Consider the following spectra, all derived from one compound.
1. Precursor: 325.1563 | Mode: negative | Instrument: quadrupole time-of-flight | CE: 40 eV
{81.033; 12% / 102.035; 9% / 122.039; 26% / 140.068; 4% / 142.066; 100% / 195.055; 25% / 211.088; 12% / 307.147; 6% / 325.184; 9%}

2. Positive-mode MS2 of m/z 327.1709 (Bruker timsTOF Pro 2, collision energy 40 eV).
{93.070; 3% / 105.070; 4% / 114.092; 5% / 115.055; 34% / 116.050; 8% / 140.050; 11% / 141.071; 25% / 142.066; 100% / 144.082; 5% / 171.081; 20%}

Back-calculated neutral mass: 326.1636 from 325.1563 as [M-H]-; 326.1636 from 327.1709 as [M+H]+.
- What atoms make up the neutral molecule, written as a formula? C19H22N2O3
- Fragment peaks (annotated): from the [M-H]- precursor, 307.147 C19H19N2O2-, 211.088 C13H11N2O-, 142.066 C10H8N-, 122.039 C7H6O2-, 102.035 C7H4N-
- Output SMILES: N#Cc1cccc(C2(C(=O)NC3CC(O)C34CCOCC4)CC2)c1
